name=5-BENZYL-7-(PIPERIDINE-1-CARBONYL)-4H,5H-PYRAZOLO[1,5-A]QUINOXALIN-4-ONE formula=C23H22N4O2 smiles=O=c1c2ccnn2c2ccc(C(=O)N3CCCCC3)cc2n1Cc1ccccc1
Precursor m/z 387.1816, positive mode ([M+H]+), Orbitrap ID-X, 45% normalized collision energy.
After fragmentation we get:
91.054 (100)
302.093 (81)
69.070 (34)
112.075 (27)
248.082 (7)
387.182 (7)
212.046 (7)
309.135 (4)
84.081 (3)
296.127 (2)
